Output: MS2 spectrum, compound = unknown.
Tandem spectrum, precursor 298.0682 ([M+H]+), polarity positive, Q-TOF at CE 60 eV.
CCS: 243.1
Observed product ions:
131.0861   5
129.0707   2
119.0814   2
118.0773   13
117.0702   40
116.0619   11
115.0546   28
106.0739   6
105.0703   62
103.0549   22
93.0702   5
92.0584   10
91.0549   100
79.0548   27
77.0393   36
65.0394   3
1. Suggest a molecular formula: C12H15N3O2S2
2. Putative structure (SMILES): CC(C)(C)c1ccc(S(=O)(=O)Nc2nncs2)cc1
